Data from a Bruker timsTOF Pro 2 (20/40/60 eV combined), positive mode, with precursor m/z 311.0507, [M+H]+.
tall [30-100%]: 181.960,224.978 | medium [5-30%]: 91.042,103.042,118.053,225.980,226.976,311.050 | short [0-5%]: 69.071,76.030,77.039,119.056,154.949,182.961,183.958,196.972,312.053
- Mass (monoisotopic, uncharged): 310.0429
- Which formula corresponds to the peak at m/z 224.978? C7H6BrN4+
- m/z 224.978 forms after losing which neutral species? C5H10O
- Molecular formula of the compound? C12H15BrN4O
- Please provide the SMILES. CC(C)(O)CCn1nnc(-c2ccc(Br)cc2)n1
